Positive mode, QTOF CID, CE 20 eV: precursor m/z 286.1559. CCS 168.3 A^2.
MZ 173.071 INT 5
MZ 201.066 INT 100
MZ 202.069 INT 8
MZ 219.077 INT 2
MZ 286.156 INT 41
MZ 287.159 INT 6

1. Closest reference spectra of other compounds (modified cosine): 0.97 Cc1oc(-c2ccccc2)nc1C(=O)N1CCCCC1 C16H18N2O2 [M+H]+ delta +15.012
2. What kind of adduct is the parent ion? [M+H]+
3. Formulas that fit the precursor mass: C16H19N3O2 (+3.1 ppm), C10H21F2N3O4 (-4.9 ppm), C11H25FNO4P (-6.7 ppm), C11H17F2N7 (-9.6 ppm); 20 CHNOPSFCl formulas within 10 ppm
4. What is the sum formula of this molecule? C16H19N3O2
5. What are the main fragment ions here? 201.066 C11H9N2O2+; 173.071 C10H9N2O+
6. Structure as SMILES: Cc1c[nH]c(=O)n1-c1cccc(C(=O)N2CCCCC2)c1
